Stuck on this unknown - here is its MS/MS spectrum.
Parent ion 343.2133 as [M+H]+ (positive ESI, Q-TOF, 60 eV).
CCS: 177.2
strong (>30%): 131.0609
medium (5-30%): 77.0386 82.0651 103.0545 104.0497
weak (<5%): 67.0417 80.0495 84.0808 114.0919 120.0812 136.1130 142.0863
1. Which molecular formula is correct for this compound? C19H26N4O2
2. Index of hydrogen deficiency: 9
3. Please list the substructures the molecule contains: amide; methoxy; tertiary amine; benzene ring; pyrrolidine; pyrazole
4. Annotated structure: COC1CC(CN2CCCC2)N(C(=O)Cn2ncc3ccccc32)C1
